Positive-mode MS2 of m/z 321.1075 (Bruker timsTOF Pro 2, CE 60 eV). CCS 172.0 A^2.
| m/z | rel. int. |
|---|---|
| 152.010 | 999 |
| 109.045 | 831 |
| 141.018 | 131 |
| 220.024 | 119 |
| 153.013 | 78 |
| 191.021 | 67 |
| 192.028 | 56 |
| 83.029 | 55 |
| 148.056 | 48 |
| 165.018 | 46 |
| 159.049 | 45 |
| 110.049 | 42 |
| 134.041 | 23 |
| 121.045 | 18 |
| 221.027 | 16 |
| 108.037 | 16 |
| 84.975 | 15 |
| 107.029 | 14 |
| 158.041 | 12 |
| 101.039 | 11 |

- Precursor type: [M+H]+
- What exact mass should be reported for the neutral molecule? 320.0995
- Precursor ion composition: C16H18FN2O2S+
- What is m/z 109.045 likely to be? C7H6F+
- Key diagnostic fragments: 109.045 = fluorobenzyl
- Which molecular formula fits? C16H17FN2O2S
- Connectivity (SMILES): COCC1CCN1C(=O)c1csc(Cc2ccccc2F)n1
